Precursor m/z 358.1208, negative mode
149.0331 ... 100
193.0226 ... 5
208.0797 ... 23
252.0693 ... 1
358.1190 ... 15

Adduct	[M-H]-
Neutral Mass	359.1279
Candidate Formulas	C16H20F3N3OS (+0.4 ppm), C15H22ClF4NO2 (+1.6 ppm), C15H31Cl2NS2 (+1.6 ppm), C12H19FN7O3P (+2.7 ppm), C11H15F6N7 (-3.4 ppm); 45 CHNOPSFCl formulas within 5 ppm
Formula	C16H20F3N3OS
Class	Organoheterocyclic compounds > Azoles > Pyrazoles
Name	Penthiopyrad
Smiles	CC(C)CC(C)c1sccc1NC(=O)c1cn(C)nc1C(F)(F)F
Instrument	Orbitrap ID-X
Collision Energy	NCE 30%
